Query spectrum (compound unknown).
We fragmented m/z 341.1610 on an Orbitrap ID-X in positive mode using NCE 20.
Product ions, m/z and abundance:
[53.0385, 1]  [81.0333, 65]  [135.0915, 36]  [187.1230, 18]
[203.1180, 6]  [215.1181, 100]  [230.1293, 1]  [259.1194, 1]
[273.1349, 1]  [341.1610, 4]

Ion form [M+H]+; neutral M computed as 341.1610 - 1.0073 = 340.1537.
Candidates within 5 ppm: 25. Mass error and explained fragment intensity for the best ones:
C9H22FN8O3P +0.2 ppm, 100%
C18H20N4O3 +0.5 ppm, 100%
C13H21ClN8O +3.1 ppm, 100%
C12H21N8O2P +3.6 ppm, 100%
Rather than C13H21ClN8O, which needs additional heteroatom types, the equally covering C18H20N4O3 is selected (+0.5 ppm, RDBE 11).
Main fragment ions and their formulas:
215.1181 C13H15N2O+, loss of C5H6N2O2
135.0915 C8H11N2+, loss of C10H10N2O3
81.0333 C5H5O+, loss of C13H16N4O2
Rough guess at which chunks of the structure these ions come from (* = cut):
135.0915 *Cc1cc(C2CC2)n(C)n1
81.0333 *Cc1ccco1
The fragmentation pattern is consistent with Cc1cc(C(=O)N(Cc2cc(C3CC3)n(C)n2)Cc2ccco2)no1, formula C18H20N4O3.
